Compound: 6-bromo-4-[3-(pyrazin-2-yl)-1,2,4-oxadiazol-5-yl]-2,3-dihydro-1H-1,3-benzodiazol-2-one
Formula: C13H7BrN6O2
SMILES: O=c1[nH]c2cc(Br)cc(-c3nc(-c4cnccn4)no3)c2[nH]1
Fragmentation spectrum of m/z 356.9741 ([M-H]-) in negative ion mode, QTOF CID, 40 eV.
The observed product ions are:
(313.969 472)
(278.055 226) C13H6N6O2-
(277.944 680) C9H3BrN4O2-
(277.048 119) C13H5N6O2-
(251.943 381)
(249.054 1000) C12H5N6O-
(235.049 137)
(234.936 98)
(234.044 259)
(222.043 122)
(209.946 168)
(208.935 136) C7H2BrN2O-
(206.048 380)
(172.015 100)
(119.036 502) C5H3N4-
(78.919 536) Br-
Ion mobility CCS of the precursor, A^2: 172.0
